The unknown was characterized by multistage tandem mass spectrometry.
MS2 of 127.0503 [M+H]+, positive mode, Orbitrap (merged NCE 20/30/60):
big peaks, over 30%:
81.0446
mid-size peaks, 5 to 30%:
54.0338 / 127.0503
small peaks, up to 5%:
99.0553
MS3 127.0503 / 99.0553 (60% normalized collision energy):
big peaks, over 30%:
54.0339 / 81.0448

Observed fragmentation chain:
C5H7N2O2+, minus CO gives C4H7N2O+
{"formula": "C5H6N2O2", "smiles": "O=C(O)Cc1cnc[nH]1", "name": "4-imidazoleacetate", "reported_from": "Homo sapiens"}
